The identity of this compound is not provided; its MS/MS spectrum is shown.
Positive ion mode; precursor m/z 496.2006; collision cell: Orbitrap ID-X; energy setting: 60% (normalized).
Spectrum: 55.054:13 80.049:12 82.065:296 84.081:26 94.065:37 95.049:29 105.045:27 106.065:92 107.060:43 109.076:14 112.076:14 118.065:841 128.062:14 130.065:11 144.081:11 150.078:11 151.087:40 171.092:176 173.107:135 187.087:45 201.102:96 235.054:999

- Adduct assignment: [M+H]+
- Predicted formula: C25H29N5O4S
- Enter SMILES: CC(=O)Nc1ccc(NC(=O)C2CCN(S(=O)(=O)c3c(C)nn(-c4ccccc4)c3C)CC2)cc1
- Which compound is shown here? 1-[(3,5-DIMETHYL-1-PHENYL-1H-PYRAZOL-4-YL)SULFONYL]-N-(4-ACETAMIDOPHENYL)PIPERIDINE-4-CARBOXAMIDE
